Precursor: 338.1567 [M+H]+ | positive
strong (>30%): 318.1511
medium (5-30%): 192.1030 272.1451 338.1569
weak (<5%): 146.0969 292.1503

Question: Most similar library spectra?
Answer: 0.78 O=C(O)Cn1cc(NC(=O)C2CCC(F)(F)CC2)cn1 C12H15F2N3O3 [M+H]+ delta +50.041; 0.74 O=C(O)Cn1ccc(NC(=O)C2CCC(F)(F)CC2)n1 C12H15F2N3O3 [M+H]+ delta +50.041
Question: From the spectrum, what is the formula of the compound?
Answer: C18H21F2NO3
Question: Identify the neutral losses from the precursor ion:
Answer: FH (hydrogen fluoride) to 318.1511
Question: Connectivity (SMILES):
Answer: O=C(C1CCC(F)(F)CC1)N1CCC(C(=O)O)(c2ccccc2)C1
Question: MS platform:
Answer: Bruker timsTOF Pro 2
Question: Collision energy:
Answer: 20 eV
Question: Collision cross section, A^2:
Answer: 179.4
